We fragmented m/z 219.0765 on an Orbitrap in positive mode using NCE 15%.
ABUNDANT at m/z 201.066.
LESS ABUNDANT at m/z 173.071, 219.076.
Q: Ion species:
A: [M+H]+
Q: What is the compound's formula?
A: C11H10N2O3
Q: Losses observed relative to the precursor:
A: H2O (water) to 201.066, CH2O2 (formic acid (or H2O + CO)) to 173.071
Q: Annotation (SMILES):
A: O=C(O)CCc1nc2ccccc2[nH]c1=O
